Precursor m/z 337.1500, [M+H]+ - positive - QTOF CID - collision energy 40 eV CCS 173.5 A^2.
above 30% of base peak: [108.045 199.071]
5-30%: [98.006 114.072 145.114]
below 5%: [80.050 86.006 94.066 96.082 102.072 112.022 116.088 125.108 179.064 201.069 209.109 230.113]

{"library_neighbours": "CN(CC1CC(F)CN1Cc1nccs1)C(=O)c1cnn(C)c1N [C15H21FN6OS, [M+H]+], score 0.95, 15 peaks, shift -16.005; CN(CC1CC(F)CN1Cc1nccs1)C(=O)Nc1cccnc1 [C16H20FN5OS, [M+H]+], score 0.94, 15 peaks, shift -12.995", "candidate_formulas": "C15H28O4S2 (-0.5 ppm), C17H27Cl2FO (+1.3 ppm), C16H21FN4OS (+2.1 ppm), C11H24N6O2S2 (+7.5 ppm); 49 CHNOPSFCl formulas within 10 ppm", "formula": "C16H21FN4OS", "name": "N-{[(2S,4S)-4-fluoro-1-[(1,3-thiazol-2-yl)methyl]pyrrolidin-2-yl]methyl}-N,2-dimethyl-1H-pyrrole-3-carboxamide", "smiles": "Cc1[nH]ccc1C(=O)N(C)CC1CC(F)CN1Cc1nccs1"}
